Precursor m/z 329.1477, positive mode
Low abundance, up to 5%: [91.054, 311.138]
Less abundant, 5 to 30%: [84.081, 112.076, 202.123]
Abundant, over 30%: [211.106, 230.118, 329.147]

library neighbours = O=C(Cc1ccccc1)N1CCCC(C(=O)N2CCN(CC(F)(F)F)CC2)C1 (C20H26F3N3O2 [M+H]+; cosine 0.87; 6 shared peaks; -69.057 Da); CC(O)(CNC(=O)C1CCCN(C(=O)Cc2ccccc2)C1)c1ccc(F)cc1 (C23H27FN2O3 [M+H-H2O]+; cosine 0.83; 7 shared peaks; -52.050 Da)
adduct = [M+H]+
candidate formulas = C18H23ClF2O (-0.4 ppm), C16H19F3N2O2 (+1.7 ppm), C13H20N4O6 (+6.5 ppm), C13H28O5S2 (+7.9 ppm), C15H25N2O2PS (+9.1 ppm); 50 CHNOPSFCl formulas within 10 ppm
formula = C16H19F3N2O2
fragments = 230.118 C14H16NO2+; 211.106 C8H14F3N2O+; 112.076 C6H10NO+; 91.054 C7H7+; 84.081 C5H10N+
rdbe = 7
smiles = O=C(NCC(F)(F)F)C1CCCN(C(=O)Cc2ccccc2)C1
instrument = Bruker timsTOF Pro 2
collision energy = 20 eV
ccs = 167.2
